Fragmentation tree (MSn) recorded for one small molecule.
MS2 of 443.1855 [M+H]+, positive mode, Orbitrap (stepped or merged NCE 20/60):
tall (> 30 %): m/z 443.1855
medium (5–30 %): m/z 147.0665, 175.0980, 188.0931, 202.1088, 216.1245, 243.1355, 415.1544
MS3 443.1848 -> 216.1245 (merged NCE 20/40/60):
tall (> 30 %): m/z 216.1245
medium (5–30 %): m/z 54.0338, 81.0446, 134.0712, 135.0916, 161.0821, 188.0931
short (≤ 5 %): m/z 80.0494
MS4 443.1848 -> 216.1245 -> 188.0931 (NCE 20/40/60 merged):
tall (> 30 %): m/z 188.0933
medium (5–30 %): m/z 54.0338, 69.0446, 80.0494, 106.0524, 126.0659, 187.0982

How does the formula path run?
C21H27N6O3S+ -(C10H13NO3S)-> C11H14N5+ -(C2H4)-> C9H10N5+
Formula	C21H26N6O3S
Smiles	COc1ccccc1S(=O)(=O)N1CCCN(c2ccc3nnc(C4CCC4)n3n2)CC1
